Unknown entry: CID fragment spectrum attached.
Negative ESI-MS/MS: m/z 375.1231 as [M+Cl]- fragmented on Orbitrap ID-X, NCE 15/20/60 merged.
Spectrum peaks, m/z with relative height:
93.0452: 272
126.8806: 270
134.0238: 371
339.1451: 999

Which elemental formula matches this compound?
C18H20N4O3
Resolved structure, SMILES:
CCOc1ccc(NC(=O)N2CCN(c3cccnc3)C(=O)C2)cc1
